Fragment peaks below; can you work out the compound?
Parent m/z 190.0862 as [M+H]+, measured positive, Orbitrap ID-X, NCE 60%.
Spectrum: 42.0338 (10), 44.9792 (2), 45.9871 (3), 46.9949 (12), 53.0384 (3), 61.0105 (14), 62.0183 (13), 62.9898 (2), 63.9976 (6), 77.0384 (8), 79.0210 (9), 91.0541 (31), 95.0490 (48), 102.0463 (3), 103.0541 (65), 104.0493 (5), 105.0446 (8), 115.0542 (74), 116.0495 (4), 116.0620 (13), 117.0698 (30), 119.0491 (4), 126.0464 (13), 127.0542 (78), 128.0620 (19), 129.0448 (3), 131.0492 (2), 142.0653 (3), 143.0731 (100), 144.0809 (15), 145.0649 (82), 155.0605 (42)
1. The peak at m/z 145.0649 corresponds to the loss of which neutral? CH3NO
2. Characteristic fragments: 91.0541 = benzyl/tropylium
3. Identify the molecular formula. C11H11NO2
4. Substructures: carboxylic acid, primary amine, benzene ring, alkyne
5. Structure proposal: C#Cc1ccc(CC(N)C(=O)O)cc1
